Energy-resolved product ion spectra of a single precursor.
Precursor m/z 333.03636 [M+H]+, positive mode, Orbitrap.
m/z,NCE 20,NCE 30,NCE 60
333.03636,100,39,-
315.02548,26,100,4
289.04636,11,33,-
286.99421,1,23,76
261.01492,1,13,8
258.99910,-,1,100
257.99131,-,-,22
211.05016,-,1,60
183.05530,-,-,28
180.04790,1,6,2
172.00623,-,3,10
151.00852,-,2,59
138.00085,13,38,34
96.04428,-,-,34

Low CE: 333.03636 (C15H13N2O3S2+) most intense. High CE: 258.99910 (C12H7N2OS2+) most intense.
Which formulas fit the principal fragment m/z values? 315.02548 C15H11N2O2S2+, 289.04636 C14H13N2OS2+, 286.99421 C13H7N2O2S2+, 261.01492 C12H9N2OS2+, 258.99910 C12H7N2OS2+, 257.99131 C12H6N2OS2+, 151.00852 C7H5NOS+, 138.00085 C6H4NOS+
Formula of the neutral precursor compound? C15H12N2O3S2
Any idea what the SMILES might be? CCOc1ccc2nc(Sc3ncccc3C(=O)O)sc2c1
